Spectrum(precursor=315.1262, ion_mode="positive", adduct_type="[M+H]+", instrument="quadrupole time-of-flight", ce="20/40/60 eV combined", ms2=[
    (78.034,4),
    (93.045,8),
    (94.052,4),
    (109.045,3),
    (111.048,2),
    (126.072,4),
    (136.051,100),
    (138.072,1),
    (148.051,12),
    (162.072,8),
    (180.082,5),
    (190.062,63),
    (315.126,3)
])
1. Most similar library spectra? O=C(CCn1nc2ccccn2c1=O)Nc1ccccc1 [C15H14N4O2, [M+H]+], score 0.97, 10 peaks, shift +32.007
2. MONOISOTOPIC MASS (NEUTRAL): 314.1179
3. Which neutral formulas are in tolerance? C8H17ClF2N8O (+2.3 ppm), C16H15FN4O2 (+3.2 ppm), C15H19FO6 (+7.5 ppm); 47 CHNOPSFCl formulas within 10 ppm
4. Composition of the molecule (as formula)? C16H15FN4O2
5. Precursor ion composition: C16H16FN4O2+
6. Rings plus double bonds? 11
7. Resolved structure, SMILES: O=c1n(CCC(=O)Nc2ccc(C)c(F)c2)nc2ccccn12
